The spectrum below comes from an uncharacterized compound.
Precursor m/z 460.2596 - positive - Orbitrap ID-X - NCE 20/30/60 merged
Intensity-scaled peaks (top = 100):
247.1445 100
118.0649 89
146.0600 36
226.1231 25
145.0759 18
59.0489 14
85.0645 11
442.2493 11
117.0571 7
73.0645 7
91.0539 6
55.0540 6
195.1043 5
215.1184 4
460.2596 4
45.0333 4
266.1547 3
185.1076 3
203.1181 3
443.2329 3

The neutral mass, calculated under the [M+H]+ assumption, is 460.2596 - 1.0073 = 459.2523 Da.
Candidate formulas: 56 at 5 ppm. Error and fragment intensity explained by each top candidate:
C28H33N3O3 +0.3 ppm, 100%
C21H33N9OS -1.2 ppm, 100%
C23H34ClN7O +2.1 ppm, 100%
C25H34FN3O4 -2.2 ppm, 100%
C22H34N7O2P +2.5 ppm, 100%
Rather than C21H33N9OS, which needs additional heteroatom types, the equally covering C28H33N3O3 is selected (+0.3 ppm, RDBE 14).
My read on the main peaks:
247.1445 C14H19N2O2+, loss of C14H15NO
226.1231 C15H16NO+, loss of C13H18N2O2
146.0600 C9H8NO+, loss of C19H26N2O2
145.0759 C9H9N2+, loss of C19H25NO3
118.0649 C8H8N+, loss of C20H26N2O3
Compound: COCc1ccc(-c2ccc(N(CC(N)C(C)OC)C(=O)C3CC3c3ccccn3)cc2)cc1; Formula: C28H33N3O3
